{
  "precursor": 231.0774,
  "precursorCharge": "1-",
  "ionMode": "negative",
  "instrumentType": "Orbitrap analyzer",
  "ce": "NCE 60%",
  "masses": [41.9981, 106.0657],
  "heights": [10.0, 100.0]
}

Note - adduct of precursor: [M-H]-
Formula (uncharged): C12H12N2O3
Identify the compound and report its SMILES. Cc1cccc(N2N=C(C(=O)O)CCC2=O)c1
